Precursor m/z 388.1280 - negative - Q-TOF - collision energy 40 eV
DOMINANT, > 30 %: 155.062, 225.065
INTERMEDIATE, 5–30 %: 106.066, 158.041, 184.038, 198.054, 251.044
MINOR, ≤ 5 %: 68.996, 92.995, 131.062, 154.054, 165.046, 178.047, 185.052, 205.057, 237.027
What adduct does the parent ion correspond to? [M-H]-. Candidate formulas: C20H18F3N3O2 (+0.4 ppm), C14H28FNO6S2 (+2.7 ppm), C15H27ClF2NO4P (+4.7 ppm), C11H22ClF2N7O4 (-9.5 ppm); 114 CHNOPSFCl formulas within 10 ppm. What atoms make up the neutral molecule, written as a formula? C20H18F3N3O2. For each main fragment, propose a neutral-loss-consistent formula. 251.044 C12H6F3N2O-, 225.065 C11H8F3N2-, 205.057 C11H7F2N2-, 155.062 C10H7N2-, 106.066 C7H8N-. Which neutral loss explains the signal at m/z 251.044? C8H11NO. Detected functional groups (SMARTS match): amide; benzene ring; pyrazole; trifluoromethyl. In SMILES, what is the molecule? O=C(Nc1ccc(OCC)cc1)c1cnn(-c2ccccc2C)c1C(F)(F)F.
